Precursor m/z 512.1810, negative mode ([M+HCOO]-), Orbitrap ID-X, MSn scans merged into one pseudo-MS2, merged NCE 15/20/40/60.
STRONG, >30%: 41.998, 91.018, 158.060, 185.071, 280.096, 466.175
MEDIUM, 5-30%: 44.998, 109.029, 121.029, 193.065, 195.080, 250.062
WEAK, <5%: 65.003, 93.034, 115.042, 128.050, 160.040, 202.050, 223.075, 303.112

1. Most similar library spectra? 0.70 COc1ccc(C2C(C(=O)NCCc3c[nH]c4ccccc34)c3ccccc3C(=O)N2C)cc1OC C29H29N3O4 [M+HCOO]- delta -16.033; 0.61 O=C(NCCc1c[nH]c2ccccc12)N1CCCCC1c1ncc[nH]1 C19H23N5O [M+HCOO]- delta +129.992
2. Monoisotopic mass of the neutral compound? 467.1845
3. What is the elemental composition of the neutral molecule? C28H25N3O4
4. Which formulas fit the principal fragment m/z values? 466.175 C28H24N3O4-; 280.096 C17H14NO3-; 185.071 C11H9N2O-; 158.060 C10H8NO-; 121.029 C7H5O2-; 109.029 C6H5O2-; 91.018 C6H3O-; 41.998 CNO-
5. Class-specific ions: 41.998 = cyanate
6. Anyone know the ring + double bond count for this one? 18
7. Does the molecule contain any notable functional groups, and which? amide, lactam, benzene ring, indole
8. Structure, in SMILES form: CN1C(=O)c2ccccc2C(C(=O)NCCc2c[nH]c3ccccc23)C1c1ccc2c(c1)OCO2
